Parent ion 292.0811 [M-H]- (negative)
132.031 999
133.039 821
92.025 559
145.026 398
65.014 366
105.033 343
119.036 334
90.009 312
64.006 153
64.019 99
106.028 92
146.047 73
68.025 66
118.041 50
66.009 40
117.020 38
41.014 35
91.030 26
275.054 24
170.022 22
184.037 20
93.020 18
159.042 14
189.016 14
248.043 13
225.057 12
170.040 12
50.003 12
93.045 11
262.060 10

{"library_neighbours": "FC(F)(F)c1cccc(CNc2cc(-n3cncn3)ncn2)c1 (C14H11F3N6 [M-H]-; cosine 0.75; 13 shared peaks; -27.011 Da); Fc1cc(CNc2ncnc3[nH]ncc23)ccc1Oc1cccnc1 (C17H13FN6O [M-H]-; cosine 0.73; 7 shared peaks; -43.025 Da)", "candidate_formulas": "C13H10F3N5 (-1.5 ppm), C7H18ClF2N5OS (-1.7 ppm), C10H17ClFN5S (+2.2 ppm), C8H16FN7S2 (-3.0 ppm); 18 CHNOPSFCl formulas within 5 ppm", "formula": "C13H10F3N5", "rdbe": "10", "smiles": "FC(F)(F)c1cccc(CNc2ncnc3[nH]ncc23)c1", "instrument": "Orbitrap ID-X", "collision_energy": "NCE 60"}
